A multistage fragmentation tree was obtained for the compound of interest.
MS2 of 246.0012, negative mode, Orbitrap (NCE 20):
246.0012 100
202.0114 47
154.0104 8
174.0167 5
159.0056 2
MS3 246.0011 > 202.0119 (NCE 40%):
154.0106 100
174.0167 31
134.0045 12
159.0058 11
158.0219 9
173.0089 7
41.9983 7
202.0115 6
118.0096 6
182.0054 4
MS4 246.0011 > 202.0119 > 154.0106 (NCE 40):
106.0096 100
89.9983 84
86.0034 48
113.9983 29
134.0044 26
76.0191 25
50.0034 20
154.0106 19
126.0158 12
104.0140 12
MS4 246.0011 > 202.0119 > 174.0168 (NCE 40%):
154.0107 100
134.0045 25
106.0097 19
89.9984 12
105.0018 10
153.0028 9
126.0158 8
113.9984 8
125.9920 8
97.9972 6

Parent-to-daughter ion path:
C9H3F3NO4- -(CO2)-> C8H3F3NO2- -(CHFO)-> C7H2F2NO-
C9H3F3NO4- -(CO2)-> C8H3F3NO2- -(CO)-> C7H3F3NO-
Adduct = [M-H]-
Formula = C9H4F3NO4
Name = 6-oxo-4-(trifluoromethyl)-6H,7H-furo[2,3-b]pyridine-2-carboxylic acid
Smiles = O=C(O)c1cc2c(C(F)(F)F)cc(=O)[nH]c2o1
